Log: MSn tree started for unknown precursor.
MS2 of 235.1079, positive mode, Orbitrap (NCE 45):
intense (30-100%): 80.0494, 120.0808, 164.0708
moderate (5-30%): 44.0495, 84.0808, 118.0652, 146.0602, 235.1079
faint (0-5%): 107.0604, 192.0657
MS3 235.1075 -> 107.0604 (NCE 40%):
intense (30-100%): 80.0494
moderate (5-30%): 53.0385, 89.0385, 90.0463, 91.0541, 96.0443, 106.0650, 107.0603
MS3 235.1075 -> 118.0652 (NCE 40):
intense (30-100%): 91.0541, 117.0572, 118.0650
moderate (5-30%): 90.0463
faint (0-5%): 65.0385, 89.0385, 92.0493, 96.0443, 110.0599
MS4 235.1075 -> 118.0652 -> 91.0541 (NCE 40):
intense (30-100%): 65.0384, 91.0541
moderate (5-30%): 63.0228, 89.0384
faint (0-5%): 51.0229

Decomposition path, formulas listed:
C12H15N2O3+ -(C6H8O3)-> C6H7N2+
C12H15N2O3+ -(C4H7NO3)-> C8H8N+ -(CHN)-> C7H7+
The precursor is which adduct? [M+H]+
Which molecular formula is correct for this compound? C12H14N2O3
What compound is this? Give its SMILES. CCN1C(=O)CC(C(=O)O)C1c1cccnc1
